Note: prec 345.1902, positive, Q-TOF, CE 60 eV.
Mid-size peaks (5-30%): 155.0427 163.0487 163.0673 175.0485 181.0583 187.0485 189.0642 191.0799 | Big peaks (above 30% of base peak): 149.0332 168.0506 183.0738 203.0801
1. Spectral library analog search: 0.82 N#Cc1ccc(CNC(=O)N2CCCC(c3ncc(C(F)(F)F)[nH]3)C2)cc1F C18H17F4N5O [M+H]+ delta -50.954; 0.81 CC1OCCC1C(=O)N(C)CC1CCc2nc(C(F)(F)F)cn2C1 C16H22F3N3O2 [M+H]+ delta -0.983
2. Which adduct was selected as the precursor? [M+H]+
3. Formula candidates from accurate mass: C11H29FN6OS2 (+0.3 ppm), C16H23F3N4O (+1.5 ppm), C10H25FN6O6 (+2.8 ppm), C16H31F3S2 (+2.9 ppm); 44 CHNOPSFCl formulas within 10 ppm
4. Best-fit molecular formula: C16H23F3N4O
5. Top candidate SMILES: CN(C(=O)N1CCCC(c2ncc(C(F)(F)F)[nH]2)C1)C1CCCC1
